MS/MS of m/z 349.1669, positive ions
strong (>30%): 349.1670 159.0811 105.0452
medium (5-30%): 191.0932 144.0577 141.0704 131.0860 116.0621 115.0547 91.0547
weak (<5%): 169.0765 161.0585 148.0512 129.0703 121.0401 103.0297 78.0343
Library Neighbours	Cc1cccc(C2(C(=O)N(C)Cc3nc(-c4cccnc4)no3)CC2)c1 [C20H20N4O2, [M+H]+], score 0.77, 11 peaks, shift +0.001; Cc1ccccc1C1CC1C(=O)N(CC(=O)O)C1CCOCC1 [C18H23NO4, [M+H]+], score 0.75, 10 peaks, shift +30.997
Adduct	[M+H]+
Candidate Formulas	C13H20N10S (+0.9 ppm), C20H20N4O2 (+2.9 ppm), C16H26ClFN2O3 (-5.7 ppm); 60 CHNOPSFCl formulas within 10 ppm
Formula	C20H20N4O2
Precursor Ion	C20H21N4O2+
Fragments	159.0811 C11H11O+; 144.0577 C8H6N3+; 131.0860 C10H11+
Smiles	Cc1cccc(C2CC2C(=O)N(C)Cc2nc(-c3cccnc3)no2)c1
Instrument	Bruker timsTOF Pro 2
Collision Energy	20/40/60 eV combined
Ccs	181.6
